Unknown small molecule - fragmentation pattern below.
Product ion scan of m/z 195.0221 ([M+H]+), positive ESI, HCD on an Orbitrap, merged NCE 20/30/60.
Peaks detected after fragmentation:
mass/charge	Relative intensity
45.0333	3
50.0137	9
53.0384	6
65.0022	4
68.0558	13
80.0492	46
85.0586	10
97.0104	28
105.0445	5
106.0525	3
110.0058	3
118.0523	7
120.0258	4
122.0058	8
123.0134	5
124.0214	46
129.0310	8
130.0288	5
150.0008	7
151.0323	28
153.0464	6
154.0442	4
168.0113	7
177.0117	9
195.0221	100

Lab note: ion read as [M+H]+, so M = 195.0221 - 1.0073 = 194.0148 Da.
At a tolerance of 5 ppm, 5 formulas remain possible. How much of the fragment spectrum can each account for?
C8H6N2O2S -0.9 ppm, 81%
C7H8ClFO3 +1.2 ppm, 14%
C6H8FO4P +2.1 ppm, 5%
C5H4F2N2O4 +4.7 ppm, 5%
Note: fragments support C8H6N2O2S best. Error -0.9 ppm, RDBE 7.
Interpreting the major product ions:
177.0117 C8H5N2OS+, loss of water (H2O)
151.0323 C7H7N2S+, loss of carbon dioxide (CO2)
Proposed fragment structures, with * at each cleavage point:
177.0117 *C(=O)c1ccc(-c2cn[nH]c2)s1
151.0323 *c1ccc(-c2cn[nH]c2)s1
Record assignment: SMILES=O=C(O)c1ccc(-c2cn[nH]c2)s1; formula=C8H6N2O2S
